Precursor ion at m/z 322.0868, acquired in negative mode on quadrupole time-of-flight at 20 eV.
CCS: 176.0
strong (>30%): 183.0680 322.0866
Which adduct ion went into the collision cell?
[M-H]-
MONOISOTOPIC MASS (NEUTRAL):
323.0938
Elemental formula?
C17H14ClN5
Elemental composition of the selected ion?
C17H13ClN5-
What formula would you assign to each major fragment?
183.0680 C10H7N4-
Top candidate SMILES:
c1(CNc2nn3c(C)nnc3c3ccccc23)ccccc1Cl
